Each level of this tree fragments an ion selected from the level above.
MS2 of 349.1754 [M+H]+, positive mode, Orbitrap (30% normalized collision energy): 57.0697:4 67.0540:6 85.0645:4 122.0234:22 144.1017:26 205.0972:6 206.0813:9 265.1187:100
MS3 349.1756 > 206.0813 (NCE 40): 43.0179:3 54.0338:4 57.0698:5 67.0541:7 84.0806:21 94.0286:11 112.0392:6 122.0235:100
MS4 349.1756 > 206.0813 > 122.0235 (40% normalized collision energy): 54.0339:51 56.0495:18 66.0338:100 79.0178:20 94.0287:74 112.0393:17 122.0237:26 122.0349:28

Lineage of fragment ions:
C18H25N2O5+ -(C7H13NO2)-> C11H12NO3+ -(C5H8O)-> C6H4NO2+
FORMULA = C18H24N2O5
SMILES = COC(=O)C1CCCCN1C(=O)c1ccc(OC2CCOCC2)nc1
